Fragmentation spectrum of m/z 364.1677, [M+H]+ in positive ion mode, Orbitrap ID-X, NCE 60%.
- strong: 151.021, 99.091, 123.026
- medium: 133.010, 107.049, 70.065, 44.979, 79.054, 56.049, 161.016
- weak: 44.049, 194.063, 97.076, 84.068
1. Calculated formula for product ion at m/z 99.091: C5H11N2+
2. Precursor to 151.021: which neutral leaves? C10H19N3O2
3. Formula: C18H25N3O3S
4. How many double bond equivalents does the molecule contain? 8
5. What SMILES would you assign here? O=C(CN1CCN(C(=O)C2CC2c2ccsc2)CC1)N1CCOCC1
